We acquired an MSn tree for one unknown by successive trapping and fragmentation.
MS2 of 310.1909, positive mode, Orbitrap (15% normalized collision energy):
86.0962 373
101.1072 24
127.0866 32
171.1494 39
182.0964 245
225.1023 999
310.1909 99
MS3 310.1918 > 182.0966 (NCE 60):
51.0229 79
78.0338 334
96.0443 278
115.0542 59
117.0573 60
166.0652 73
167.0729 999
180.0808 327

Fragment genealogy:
C19H24N3O+ -(C6H12N2O)-> C13H12N+
1. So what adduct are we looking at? [M+H]+
2. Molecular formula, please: C19H23N3O
3. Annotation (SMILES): O=C(NC(Cc1ccccn1)c1ccccc1)N1CCCCC1
